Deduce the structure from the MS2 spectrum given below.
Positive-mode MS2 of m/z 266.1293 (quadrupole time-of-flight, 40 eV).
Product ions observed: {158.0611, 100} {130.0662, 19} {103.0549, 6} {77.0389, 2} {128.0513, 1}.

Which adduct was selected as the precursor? [M+H]+. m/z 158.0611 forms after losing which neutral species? C6H8N2. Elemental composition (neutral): C16H15N3O. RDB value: 11. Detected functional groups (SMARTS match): amide, benzene ring, pyridine, indole. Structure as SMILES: Cn1cc(C(=O)NCc2ccccn2)c2ccccc21.
